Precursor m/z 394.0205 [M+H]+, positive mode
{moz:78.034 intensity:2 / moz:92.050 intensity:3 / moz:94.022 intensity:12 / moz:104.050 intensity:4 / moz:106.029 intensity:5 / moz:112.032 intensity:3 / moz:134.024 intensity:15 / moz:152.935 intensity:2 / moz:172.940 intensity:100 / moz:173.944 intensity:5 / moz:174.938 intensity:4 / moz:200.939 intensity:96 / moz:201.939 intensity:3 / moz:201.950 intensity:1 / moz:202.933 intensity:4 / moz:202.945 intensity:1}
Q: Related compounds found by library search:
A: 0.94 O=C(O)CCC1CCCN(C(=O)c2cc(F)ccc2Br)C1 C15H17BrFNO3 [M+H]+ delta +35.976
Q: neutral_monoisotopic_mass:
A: 393.0124
Q: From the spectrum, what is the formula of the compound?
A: C16H13BrFN3O3
Q: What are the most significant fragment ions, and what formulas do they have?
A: 172.940 C6H3BrF+; 134.024 C7H4NO2+; 106.029 C6H4NO+; 104.050 C7H6N+; 94.022 C6H3F+; 92.050 C6H6N+
Q: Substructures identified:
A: amide; benzene ring; pyrrolidine; aryl fluoride; aryl bromide
Q: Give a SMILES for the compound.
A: NC(=O)c1ncoc1C1C2CC1N(C(=O)c1cc(F)ccc1Br)C2
Q: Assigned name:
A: 5-[2-(2-bromo-5-fluorobenzoyl)-2-azabicyclo[2.1.1]hexan-5-yl]-1,3-oxazole-4-carboxamide
Q: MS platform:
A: Bruker timsTOF Pro 2
Q: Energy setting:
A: 60 eV
Q: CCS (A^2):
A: 167.1
